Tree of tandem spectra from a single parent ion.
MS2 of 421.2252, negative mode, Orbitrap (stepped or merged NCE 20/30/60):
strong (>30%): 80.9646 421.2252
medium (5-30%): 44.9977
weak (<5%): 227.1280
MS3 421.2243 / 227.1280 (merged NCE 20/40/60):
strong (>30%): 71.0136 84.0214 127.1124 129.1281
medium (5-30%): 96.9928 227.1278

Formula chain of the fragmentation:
C20H37O7S-, minus C8H18O3S gives C12H19O4-
Q: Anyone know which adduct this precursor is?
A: [M-H]-
Q: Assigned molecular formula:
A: C20H38O7S
Q: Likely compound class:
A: Lipids and lipid-like molecules > Fatty Acyls > Fatty acid esters
Q: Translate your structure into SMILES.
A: CCCCC(CC)COC(=O)CC(C(=O)OCC(CC)CCCC)S(=O)(=O)O
Q: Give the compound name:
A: Docusate
